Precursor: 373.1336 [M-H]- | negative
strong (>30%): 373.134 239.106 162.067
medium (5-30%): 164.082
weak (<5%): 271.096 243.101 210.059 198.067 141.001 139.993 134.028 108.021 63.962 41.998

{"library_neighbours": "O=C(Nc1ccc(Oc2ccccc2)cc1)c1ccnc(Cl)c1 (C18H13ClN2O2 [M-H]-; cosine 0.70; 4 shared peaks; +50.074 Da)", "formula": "C18H22N4O3S", "groups": "amide; sulfonamide; benzene ring; pyrrolidine; pyrazole", "smiles": "Cc1c(NC(=O)c2ccc(S(=O)(=O)N3CCCC3)cc2)n[nH]c1C1CC1", "instrument": "Orbitrap ID-X", "collision_energy": "merged NCE 20/45/60"}
